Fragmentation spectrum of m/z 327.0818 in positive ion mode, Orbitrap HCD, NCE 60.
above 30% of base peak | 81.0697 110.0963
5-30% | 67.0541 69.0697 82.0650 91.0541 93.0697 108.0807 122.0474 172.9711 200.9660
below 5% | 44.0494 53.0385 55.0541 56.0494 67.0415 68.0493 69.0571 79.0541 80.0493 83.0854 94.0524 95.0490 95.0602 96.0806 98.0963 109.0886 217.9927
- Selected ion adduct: [M+H]+
- Calculate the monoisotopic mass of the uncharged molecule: 326.0742
- Candidate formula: C13H19BrN4O
- Detected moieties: amide; secondary amine; pyrrolidine; pyrazole; aryl bromide
- Translate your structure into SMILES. n1(C)ncc(Br)c1CC(=O)NC12CCCC1NCC2
